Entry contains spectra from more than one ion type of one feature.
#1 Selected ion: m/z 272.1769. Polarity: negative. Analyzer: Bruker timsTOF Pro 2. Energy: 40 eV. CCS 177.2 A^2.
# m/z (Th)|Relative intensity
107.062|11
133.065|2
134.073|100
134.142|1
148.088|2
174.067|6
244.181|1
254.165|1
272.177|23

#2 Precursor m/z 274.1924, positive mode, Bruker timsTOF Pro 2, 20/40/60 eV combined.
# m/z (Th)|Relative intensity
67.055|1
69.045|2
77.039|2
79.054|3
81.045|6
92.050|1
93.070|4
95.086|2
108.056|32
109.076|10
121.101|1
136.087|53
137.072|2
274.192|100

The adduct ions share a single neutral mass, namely 273.1842 from 272.1769 as [M-H]-, 273.1851 from 274.1924 as [M+H]+.
Top-ranked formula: C16H23N3O. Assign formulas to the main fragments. from the [M+H]+ precursor, 136.087 C7H10N3+; 108.056 C5H6N3+; 93.070 C7H9+; 81.045 C4H5N2+; 79.054 C6H7+. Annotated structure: O=C(CCCC1CCCC1)Nc1cnc(C2CC2)nc1.
